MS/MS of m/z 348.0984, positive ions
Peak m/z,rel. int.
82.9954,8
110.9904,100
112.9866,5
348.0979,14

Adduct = [M+H]+
Formula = C17H15F2N3OS
Fragments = 110.9904 C5H3OS+; 82.9954 C4H3S+
Smiles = N#Cc1cc(F)c(N2CCCN(C(=O)c3ccsc3)CC2)c(F)c1
Name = 3,5-difluoro-4-[4-(thiophene-3-carbonyl)-1,4-diazepan-1-yl]benzonitrile
Instrument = Bruker timsTOF Pro 2
Collision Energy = 20/40/60 eV combined
Ccs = 179.0
